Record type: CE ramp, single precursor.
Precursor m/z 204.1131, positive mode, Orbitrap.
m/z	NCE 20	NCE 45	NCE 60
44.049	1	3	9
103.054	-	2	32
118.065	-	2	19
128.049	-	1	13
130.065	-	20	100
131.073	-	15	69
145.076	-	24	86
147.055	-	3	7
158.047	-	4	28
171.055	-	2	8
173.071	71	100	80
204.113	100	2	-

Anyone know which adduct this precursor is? [M+H]+
Identify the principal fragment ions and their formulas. 173.071 C10H9N2O+; 158.047 C9H6N2O+; 145.076 C9H9N2+
Identify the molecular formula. C11H13N3O
Can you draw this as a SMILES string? CNC1Cc2cccc3[nH]c(=O)n(c23)C1
Exam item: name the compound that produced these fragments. Sumanirole
